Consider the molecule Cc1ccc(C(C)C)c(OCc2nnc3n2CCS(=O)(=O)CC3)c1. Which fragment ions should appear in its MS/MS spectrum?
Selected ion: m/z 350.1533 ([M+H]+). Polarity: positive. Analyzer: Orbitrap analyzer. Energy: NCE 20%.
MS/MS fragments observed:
350.153 100 C17H24N3O3S+
308.107 7 C14H18N3O3S+
201.057 17 C7H11N3O2S+
200.049 10 C7H10N3O2S+
136.087 3 C7H10N3+
124.050 5 C5H6N3O+
